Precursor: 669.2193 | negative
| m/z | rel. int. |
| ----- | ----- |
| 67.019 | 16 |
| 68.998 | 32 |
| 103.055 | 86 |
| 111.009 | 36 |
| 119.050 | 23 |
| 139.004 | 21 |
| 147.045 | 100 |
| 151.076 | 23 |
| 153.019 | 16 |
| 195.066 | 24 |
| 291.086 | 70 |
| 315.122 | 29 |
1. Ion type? [M-H]-
2. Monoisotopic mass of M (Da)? 670.2262
3. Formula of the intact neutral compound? C34H38O14
4. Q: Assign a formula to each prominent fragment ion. 291.086 C15H15O6-; 147.045 C9H7O2-; 111.009 C5H3O3-; 103.055 C8H7-; 68.998 C3HO2-
5. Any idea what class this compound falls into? Terpene glycosides
6. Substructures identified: ester, phenol, alcohol, methoxy, glycoside, benzene ring
7. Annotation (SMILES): COC(=O)C1=COC(OC2OC(CO)C(O)C(O)C2O)C(=CCOC(=O)C=Cc2ccccc2)C1CC(=O)OCCc1ccc(O)cc1
8. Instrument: Orbitrap ID-X, MSn scans merged into one pseudo-MS2
9. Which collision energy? NCE 20/30/40/60 merged
